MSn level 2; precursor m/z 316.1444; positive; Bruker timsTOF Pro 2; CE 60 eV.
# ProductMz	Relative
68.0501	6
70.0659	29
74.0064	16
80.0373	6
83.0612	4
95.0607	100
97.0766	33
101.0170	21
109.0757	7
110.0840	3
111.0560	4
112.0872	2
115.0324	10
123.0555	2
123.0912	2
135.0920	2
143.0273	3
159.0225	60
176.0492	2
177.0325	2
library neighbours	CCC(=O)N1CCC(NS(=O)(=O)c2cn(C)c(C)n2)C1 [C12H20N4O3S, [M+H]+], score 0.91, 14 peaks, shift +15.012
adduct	[M+H]+
formula	C12H21N5O3S
fragments	159.0225 C5H7N2O2S+, 97.0766 C5H9N2+, 95.0607 C5H7N2+
smiles	CCNC(=O)N1CCC(NS(=O)(=O)c2cn(C)c(C)n2)C1
name	3-(1,2-dimethyl-1H-imidazole-4-sulfonamido)-N-ethylpyrrolidine-1-carboxamide
